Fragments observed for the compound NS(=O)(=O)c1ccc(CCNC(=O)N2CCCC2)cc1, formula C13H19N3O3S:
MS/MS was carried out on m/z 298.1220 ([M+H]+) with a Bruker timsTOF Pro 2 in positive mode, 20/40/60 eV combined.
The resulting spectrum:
[
70.0653 = 33 = C4H8N+
72.0809 = 85 = C4H10N+
77.0386 = 10 = C6H5+
91.0545 = 11 = C7H7+
98.0602 = 100 = C5H8NO+
103.0546 = 16 = C8H7+
120.0809 = 6 = C8H10N+
127.0868 = 11 = C6H11N2O+
217.1341 = 11 = C13H17N2O+
233.1290 = 27
298.1222 = 81 = C13H20N3O3S+
]
CCS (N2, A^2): 162.3
